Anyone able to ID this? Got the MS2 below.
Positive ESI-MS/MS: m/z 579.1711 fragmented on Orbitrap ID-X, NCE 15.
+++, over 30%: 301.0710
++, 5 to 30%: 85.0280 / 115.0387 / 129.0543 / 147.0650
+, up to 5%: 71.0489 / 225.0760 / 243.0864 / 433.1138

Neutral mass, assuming [M+H]+: 579.1711 - 1.0073 = 578.1638 Da.
Candidates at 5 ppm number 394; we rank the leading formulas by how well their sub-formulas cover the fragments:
C30H33Cl2FO6 0.0 ppm, 100%
C22H27N8O9P -0.1 ppm, 100%
C27H30O14 +0.5 ppm, 100%
Parsimony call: C27H30O14 (+0.5 ppm, RDBE 13) beats C30H33Cl2FO6, which covers the fragments equally but needs more heteroatom kinds.
Fragment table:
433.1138 C21H21O10+, loss of an anhydro-deoxyhexose (C6H10O4)
301.0710 C16H13O6+, loss of C11H18O8
243.0864 C11H15O6+, loss of C16H16O8
147.0650 C6H11O4+, loss of C21H20O10
129.0543 C6H9O3+, loss of C21H22O11
115.0387 C5H7O3+, loss of C22H24O11
85.0280 C4H5O2+, loss of C23H26O12
The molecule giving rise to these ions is COc1cc(O)c2c(=O)c(OC3OC(CO)C(O)C3OC3OC(C)C(O)C(O)C3O)c(-c3ccc(O)cc3)oc2c1 (C27H30O14).
